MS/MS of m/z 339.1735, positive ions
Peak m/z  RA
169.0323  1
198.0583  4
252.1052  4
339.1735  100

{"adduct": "[M+H]+", "formula": "C17H26N2O3S", "groups": "alcohol; tertiary amine; sulfonamide; benzene ring; piperidine; pyrrolidine", "smiles": "N1(C2CCN(S(=O)(=O)c3ccc(CC)cc3)CC2)CCC(O)C1", "instrument": "Orbitrap ID-X", "collision_energy": "20% (normalized)"}
